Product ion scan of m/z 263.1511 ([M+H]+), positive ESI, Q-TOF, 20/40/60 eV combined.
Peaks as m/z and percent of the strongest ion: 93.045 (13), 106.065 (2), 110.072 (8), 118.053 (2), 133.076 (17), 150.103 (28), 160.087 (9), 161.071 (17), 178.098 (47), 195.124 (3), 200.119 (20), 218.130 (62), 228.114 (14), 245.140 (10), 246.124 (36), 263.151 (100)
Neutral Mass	262.1430
Fragments	246.124 C13H16N3O2+; 228.114 C13H14N3O+; 218.130 C12H16N3O+; 200.119 C12H14N3+; 178.098 C9H12N3O+; 161.071 C9H9N2O+; 150.103 C8H12N3+; 133.076 C8H9N2+
Formula	C13H18N4O2
Rdbe	7
Groups	amide; primary amine; pyridine
Smiles	CC(C)(N)C(=O)Nc1ccc(NC(=O)C2CC2)nc1
